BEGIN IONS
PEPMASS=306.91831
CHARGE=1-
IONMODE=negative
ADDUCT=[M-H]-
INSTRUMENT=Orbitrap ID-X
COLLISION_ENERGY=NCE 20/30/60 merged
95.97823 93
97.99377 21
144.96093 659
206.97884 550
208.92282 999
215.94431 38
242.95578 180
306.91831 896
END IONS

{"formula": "C9H6Cl2N2O2S2", "smiles": "O=S(=O)(Nc1nccs1)c1cc(Cl)ccc1Cl", "name": "2,5-dichloro-N-(1,3-thiazol-2-yl)benzenesulfonamide"}
